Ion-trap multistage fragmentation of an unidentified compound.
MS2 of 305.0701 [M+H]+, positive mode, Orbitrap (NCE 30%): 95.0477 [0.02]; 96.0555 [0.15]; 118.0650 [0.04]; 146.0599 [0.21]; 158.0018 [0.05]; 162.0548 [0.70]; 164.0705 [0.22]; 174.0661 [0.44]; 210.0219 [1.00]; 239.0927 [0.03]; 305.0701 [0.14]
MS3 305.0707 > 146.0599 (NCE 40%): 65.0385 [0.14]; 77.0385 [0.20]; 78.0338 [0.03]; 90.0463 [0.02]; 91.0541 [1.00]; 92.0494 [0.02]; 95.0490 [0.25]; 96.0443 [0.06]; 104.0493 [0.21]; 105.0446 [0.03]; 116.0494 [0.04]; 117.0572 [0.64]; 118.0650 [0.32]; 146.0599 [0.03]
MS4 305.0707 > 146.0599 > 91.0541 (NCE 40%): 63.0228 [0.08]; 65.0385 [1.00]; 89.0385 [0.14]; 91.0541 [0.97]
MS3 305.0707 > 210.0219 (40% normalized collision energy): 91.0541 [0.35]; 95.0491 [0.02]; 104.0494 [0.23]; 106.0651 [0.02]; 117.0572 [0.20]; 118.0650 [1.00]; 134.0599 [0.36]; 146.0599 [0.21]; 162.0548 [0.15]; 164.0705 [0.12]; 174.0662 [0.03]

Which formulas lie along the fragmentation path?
C13H13N4O3S+ -(C4H5N3O2S)-> C9H8NO+ -(C2HNO)-> C7H7+
C13H13N4O3S+ -(C4H5N3)-> C9H8NO3S+
{"formula": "C13H12N4O3S", "smiles": "O=C1CCc2cc(S(=O)(=O)Nc3cccnn3)ccc2N1"}
